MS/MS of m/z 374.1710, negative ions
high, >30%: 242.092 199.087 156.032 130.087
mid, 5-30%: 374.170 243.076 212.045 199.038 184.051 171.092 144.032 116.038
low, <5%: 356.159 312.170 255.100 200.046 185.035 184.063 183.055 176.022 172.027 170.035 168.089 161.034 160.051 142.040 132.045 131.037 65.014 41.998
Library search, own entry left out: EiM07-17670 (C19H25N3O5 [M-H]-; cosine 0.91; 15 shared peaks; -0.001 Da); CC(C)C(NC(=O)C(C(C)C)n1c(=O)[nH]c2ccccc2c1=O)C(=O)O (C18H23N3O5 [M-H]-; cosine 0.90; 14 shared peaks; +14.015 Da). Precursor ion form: [M-H]-. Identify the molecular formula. C19H25N3O5. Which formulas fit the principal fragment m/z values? 243.076 C13H11N2O3-; 242.092 C13H12N3O2-; 199.087 C12H11N2O-; 156.032 C9H4N2O-; 130.087 C6H12NO2-. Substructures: carboxylic acid, amide, benzene ring, pyrimidine. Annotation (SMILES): CCC(C)C(NC(=O)C(C(C)C)n1c(=O)[nH]c2ccccc2c1=O)C(=O)O. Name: EiM07-17671. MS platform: Orbitrap ID-X, MSn scans merged into one pseudo-MS2. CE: merged NCE 20/30/40/60.
